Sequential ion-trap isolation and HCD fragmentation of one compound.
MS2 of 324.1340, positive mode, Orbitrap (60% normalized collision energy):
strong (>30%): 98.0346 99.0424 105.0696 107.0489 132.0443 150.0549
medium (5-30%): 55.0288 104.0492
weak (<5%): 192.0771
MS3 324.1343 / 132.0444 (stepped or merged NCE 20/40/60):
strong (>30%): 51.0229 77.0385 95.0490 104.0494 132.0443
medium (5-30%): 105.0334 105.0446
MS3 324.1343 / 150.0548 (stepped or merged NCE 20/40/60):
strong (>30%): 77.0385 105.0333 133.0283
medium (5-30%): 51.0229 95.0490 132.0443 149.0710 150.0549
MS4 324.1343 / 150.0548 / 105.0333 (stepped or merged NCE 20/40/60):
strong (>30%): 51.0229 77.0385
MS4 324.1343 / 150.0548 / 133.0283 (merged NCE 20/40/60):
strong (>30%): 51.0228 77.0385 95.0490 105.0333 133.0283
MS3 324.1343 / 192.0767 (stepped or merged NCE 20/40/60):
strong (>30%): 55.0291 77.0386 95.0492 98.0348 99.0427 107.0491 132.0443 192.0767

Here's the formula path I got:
C18H18N3O3+, minus C9H8O gives C9H10N3O2+
Which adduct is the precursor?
[M+H]+
What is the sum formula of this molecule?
C18H17N3O3
Proposed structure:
N(C(=O)CCc1ccccc1)c1nnc(COc2ccccc2)o1
